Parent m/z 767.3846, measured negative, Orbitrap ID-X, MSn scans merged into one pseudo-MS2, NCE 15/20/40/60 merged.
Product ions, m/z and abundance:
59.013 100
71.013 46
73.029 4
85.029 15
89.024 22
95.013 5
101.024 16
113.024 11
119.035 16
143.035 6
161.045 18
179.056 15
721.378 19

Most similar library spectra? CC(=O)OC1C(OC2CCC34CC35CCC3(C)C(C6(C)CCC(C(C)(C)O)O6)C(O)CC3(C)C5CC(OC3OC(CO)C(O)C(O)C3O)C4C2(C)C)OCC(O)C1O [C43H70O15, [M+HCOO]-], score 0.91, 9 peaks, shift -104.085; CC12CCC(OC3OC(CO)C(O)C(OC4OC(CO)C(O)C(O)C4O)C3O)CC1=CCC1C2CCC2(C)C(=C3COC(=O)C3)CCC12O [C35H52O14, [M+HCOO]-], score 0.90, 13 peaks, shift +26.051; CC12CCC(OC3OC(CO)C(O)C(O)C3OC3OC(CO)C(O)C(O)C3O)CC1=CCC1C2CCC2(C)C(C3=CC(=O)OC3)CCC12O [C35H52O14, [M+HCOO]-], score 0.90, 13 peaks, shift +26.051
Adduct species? [M+HCOO]-
Mass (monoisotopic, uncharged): 722.3877
What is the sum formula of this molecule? C38H58O13
Major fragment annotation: 721.378 C38H57O13-; 179.056 C6H11O6-; 161.045 C6H9O5-; 119.035 C4H7O4-; 101.024 C4H5O3-; 89.024 C3H5O3-; 71.013 C3H3O2-; 59.013 C2H3O2-
Notable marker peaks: 113.024 = hexuronic-acid or hexose ring fragment, 59.013 = acetate or sugar cross-ring ion
Class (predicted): Lipids and lipid-like molecules > Prenol lipids > Triterpenoids
Structure, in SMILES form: C1CC2C(C)(C)C(OC(C)=O)C(O)CC2(C)C2CC=C3C4C5(CCC(COC6OC(CO)C(O)C(O)C6O)(OC5=O)C4(C)O)C(O)CC3(C)C12C
